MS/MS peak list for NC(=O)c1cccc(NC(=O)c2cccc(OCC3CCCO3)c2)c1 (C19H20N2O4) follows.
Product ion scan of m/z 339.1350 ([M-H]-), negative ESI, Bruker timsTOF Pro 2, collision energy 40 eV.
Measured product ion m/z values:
m/z                  RelativeIntensity
-----------------------------------------
92.027               1000
161.035              642
211.063              429
254.069              380
339.137              263
253.060              47
177.091              36
210.058              24
